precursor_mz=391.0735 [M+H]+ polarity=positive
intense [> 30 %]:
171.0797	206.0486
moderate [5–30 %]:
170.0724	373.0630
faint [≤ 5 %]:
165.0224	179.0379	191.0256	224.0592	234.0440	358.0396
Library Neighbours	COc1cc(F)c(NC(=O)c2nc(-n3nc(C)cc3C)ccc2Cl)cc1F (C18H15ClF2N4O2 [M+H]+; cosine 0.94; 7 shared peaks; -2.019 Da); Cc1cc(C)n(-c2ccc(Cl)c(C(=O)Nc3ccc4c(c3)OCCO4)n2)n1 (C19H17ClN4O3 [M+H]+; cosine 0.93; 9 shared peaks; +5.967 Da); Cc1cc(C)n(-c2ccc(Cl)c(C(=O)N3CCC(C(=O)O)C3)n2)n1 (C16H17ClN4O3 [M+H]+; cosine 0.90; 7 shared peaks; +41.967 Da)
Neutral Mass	390.0650
Formula	C18H16Cl2N4O2
Fragments	373.0630 C18H15Cl2N4O+; 206.0486 C10H9ClN3+
Smiles	COc1ccc(NC(=O)c2nc(-n3nc(C)cc3C)ccc2Cl)cc1Cl
Name	3-chloro-N-(3-chloro-4-methoxyphenyl)-6-(3,5-dimethyl-1H-pyrazol-1-yl)pyridine-2-carboxamide
Instrument	Bruker timsTOF Pro 2
Collision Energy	40 eV
Ccs	192.2
